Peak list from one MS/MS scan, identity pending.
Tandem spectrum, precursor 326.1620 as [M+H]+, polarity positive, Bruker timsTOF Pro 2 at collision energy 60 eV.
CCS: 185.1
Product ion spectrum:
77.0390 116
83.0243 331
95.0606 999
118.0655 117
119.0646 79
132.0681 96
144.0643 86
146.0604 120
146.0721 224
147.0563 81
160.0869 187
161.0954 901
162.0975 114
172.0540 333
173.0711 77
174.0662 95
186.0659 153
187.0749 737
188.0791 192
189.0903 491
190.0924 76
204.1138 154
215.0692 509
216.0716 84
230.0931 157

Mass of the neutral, [M+H]+ basis: 326.1620 - 1.0073 = 325.1547 Da
My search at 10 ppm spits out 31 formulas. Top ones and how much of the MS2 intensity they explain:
C14H20FN5O3 -0.9 ppm, 85%
C17H19N5O2 +2.6 ppm, 93%
C12H20ClN9 +5.2 ppm, 86%
C14H23N5O2S -7.8 ppm, 84%
C12H17F2N9 -8.5 ppm, 85%
Formula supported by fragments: C17H19N5O2, +2.6 ppm, RDBE 11.
Fragment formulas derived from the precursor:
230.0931 C12H12N3O2+, loss of C5H8N2
215.0692 C11H9N3O2+, loss of C6H11N2
204.1138 C11H14N3O+, loss of C6H6N2O
160.0869 C9H10N3+, loss of C8H10N2O2
95.0606 C5H7N2+, loss of C12H13N3O2
Annotation: COc1cccc(-c2cc(NC(=O)Cc3cc(C)[nH]n3)n(C)n2)c1, C17H19N5O2
